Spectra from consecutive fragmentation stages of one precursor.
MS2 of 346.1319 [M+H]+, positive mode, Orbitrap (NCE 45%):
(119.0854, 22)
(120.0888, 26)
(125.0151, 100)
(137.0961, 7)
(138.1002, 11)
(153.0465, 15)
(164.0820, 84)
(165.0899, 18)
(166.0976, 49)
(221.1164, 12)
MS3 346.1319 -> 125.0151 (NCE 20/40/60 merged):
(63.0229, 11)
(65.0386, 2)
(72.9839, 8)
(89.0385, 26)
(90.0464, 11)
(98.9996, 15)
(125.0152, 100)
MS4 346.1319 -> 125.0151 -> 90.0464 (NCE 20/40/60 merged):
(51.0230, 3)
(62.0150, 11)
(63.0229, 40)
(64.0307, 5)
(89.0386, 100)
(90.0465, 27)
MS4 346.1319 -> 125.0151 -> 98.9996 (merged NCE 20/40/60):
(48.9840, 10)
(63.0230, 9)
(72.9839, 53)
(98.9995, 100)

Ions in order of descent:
C18H21ClN3O2+ -(C11H15N3O2)-> C7H6Cl+ -(Cl)-> C7H6+
C18H21ClN3O2+ -(C11H15N3O2)-> C7H6Cl+ -(C2H2)-> C5H4Cl+
{"formula": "C18H20ClN3O2", "smiles": "CC(Cc1cccc(Cl)c1)C(=O)N1CCc2nn(C)c(=O)cc2C1"}
